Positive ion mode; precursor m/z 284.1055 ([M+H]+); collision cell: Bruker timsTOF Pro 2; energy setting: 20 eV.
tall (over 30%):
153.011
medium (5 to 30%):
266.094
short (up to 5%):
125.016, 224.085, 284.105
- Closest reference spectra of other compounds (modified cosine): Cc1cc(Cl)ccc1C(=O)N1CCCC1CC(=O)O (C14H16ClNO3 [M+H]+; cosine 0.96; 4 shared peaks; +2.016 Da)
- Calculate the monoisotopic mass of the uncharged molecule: 283.0975
- Candidate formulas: C14H18ClNO3 (+2.5 ppm), C7H12F3N7O2 (-7.9 ppm), C9H15F6NO2 (-8.7 ppm), C11H22ClNO3S (-9.4 ppm); 31 CHNOPSFCl formulas within 10 ppm
- Elemental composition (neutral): C14H18ClNO3
- Fragment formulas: 266.094 C14H17ClNO2+; 224.085 C12H15ClNO+; 153.011 C8H6ClO+
- Assigned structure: Cc1cccc(C(=O)N(CCC(=O)O)C(C)C)c1Cl
